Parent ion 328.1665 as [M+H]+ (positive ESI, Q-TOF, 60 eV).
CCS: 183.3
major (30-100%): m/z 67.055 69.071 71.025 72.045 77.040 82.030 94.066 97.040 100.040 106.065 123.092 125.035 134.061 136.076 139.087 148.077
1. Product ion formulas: 139.087 C7H11N2O+, 134.061 C8H8NO+, 94.066 C6H8N+, 77.040 C6H5+, 67.055 C5H7+
2. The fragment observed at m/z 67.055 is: C5H7+
3. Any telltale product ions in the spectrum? 77.040 = phenyl
4. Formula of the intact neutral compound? C18H21N3O3
5. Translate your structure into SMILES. O=C(CCc1nnc(C2CCCC2)o1)N1CCOc2ccccc21
